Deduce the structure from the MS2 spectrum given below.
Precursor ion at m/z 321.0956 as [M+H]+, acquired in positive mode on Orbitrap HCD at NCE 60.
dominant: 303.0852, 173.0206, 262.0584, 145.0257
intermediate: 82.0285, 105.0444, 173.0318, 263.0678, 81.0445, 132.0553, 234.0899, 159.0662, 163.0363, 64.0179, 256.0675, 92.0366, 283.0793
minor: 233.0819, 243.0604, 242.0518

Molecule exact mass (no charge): 320.0885. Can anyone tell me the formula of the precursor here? C15H12F3N4O+. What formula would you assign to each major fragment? 303.0852 C15H10F3N4+; 283.0793 C15H9F2N4+; 234.0899 C14H10N4+; 233.0819 C14H9N4+; 173.0206 C8H4F3O+; 159.0662 C8H7N4+; 145.0257 C7H4F3+; 132.0553 C7H6N3+. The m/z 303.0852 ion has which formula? C15H10F3N4+. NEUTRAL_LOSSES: H2O (water) to 303.0852. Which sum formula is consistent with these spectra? C15H11F3N4O. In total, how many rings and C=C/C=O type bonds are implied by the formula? 11. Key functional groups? amide, benzene ring, pyridine, trifluoromethyl. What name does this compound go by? N-{2-METHYL-[1,2,4]TRIAZOLO[1,5-A]PYRIDIN-8-YL}-3-(TRIFLUOROMETHYL)BENZAMIDE. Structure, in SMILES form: Cc1nc2c(NC(=O)c3cccc(C(F)(F)F)c3)cccn2n1.
